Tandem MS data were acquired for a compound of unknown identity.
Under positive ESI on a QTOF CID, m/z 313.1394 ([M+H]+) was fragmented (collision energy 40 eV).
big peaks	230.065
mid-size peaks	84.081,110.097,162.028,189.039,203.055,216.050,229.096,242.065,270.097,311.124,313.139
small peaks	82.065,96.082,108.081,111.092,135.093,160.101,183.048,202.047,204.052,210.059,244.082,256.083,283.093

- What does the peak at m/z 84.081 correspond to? C5H10N+
- Elemental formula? C13H15F3N6
- Propose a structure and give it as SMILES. FC(F)(F)c1cc(N2CCN3CCCC3C2)n2ncnc2n1
